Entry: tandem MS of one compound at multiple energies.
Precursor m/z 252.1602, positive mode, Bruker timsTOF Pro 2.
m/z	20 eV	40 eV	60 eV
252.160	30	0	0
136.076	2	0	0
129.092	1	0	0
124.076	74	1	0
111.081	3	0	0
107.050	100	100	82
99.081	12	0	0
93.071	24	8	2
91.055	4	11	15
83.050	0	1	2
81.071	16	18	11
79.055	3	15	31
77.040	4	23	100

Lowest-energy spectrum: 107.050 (C7H7O+) on top. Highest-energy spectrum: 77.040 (C6H5+) on top.
adduct: [M+H]+
formula: C14H21NO3
smiles: OCCC1(NCc2cccc(O)c2)CCOCC1
